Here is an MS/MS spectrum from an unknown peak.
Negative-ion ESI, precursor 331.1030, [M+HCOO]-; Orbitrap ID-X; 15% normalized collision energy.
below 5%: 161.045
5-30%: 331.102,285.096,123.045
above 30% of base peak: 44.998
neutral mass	286.1053
precursor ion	C14H19O9-
fragments	285.096 C13H17O7-; 123.045 C7H7O2-; 44.998 CHO2-
neutral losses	CH2O2 (formic acid from the adduct) to 285.096
formula	C13H18O7
rdbe	5
class	Organic oxygen compounds > Organooxygen compounds > Carbohydrates and carbohydrate conjugates
groups	alcohol, glycoside, benzene ring
smiles	OCc1ccc(OC2OC(CO)C(O)C(O)C2O)cc1
name	Gastrodin
